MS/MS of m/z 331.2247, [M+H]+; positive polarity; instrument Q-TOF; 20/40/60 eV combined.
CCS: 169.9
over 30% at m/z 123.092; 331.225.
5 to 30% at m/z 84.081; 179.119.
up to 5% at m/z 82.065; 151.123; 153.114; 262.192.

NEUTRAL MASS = 330.2168
FORMULA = C17H26N6O
RDBE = 8
GROUPS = amide, piperidine, pyrazole
SMILES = Cc1nn(C)c(C)c1CC(C)C(=O)N1CCCC(n2cncn2)C1
